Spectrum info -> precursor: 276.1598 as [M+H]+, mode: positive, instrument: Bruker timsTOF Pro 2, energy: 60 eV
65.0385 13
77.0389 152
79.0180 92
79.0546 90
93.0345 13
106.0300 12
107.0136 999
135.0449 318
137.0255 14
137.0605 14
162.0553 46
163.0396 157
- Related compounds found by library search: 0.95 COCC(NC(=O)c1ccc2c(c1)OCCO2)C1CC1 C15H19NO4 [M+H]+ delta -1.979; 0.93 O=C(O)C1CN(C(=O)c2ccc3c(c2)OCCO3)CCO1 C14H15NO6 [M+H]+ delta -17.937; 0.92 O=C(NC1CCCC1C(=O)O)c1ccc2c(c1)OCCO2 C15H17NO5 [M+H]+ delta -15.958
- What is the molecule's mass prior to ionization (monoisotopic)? 275.1521
- Formula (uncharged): C16H21NO3
- Major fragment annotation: 163.0396 C9H7O3+, 162.0553 C9H8NO2+, 135.0449 C8H7O2+, 107.0136 C6H3O2+, 79.0546 C6H7+, 79.0180 C5H3O+, 77.0389 C6H5+
- Identified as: N-(cyclopropylmethyl)-N-propyl-2,3-dihydro-1,4-benzodioxine-6-carboxamide
- Suggested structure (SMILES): CCCN(CC1CC1)C(=O)c1ccc2c(c1)OCCO2
